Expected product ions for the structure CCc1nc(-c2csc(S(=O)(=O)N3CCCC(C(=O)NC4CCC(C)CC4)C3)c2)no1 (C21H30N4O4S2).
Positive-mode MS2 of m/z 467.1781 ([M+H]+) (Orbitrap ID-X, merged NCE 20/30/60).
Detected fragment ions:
242.989	100.0% C8H7N2O3S2+
326.063	84.6%
138.996	55.3%
354.058	47.9% C14H16N3O4S2+
114.128	42.3% C7H16N+
467.178	37.0% C21H31N4O4S2+
191.049	29.4% C6H11N2O3S+
371.085	21.2% C14H19N4O4S2+
